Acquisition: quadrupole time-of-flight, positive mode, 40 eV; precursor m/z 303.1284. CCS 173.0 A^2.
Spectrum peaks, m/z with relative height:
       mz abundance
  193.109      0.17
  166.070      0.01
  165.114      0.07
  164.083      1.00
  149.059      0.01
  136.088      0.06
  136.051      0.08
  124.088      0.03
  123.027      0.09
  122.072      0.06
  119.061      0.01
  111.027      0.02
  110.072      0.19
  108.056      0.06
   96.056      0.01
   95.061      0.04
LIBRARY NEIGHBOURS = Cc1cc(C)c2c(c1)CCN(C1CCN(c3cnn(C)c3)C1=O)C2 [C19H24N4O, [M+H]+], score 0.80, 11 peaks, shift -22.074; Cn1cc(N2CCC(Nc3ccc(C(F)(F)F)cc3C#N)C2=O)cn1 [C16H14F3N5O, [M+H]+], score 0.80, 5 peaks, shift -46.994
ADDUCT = [M+H]+
CANDIDATE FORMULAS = C12H16F6N2 (-2.1 ppm), C16H24Cl2O (+2.3 ppm), C15H18N4OS (+3.3 ppm); 39 CHNOPSFCl formulas within 10 ppm
FORMULA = C15H18N4OS
FRAGMENTS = 193.109 C9H13N4O+, 164.083 C8H10N3O+, 110.072 C5H8N3+
SMILES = c1c(N2CCC(N3CCc4sccc4C3)C2=O)cnn1C
NAME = 1-(1-methyl-1H-pyrazol-4-yl)-3-{4H,5H,6H,7H-thieno[3,2-c]pyridin-5-yl}pyrrolidin-2-one
